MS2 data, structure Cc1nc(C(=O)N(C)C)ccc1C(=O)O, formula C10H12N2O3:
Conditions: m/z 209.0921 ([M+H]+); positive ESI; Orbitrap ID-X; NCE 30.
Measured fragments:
93.033 / 21; 108.044 / 22 C6H6NO+; 118.028 / 29 C7H4NO+; 136.039 / 72 C7H6NO2+; 139.050 / 75; 154.049 / 999; 209.092 / 166 C10H13N2O3+.
